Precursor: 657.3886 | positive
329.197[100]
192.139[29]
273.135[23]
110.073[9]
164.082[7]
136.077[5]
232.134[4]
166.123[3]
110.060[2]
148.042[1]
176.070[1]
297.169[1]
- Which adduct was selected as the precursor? [2M+H]+
- Proposed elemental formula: C18H24N4O2
- Label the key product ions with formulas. 329.197 C18H25N4O2+, 273.135 C14H17N4O2+, 192.139 C12H18NO+
- Compound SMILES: CC(C)COc1cccc(NC2CCN(c3cnn(C)c3)C2=O)c1
- Instrument: Bruker timsTOF Pro 2
- Energy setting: 40 eV
- CCS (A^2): 255.4
